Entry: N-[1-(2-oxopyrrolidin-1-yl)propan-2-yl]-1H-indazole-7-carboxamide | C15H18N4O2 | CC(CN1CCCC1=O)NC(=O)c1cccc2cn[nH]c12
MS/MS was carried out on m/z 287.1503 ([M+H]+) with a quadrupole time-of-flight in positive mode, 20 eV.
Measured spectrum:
125.108 413 C7H13N2+
126.092 796 C7H12NO+
145.040 999 C8H5N2O+
169.098 23 C8H13N2O2+
202.098 121 C11H12N3O+
287.151 906 C15H19N4O2+
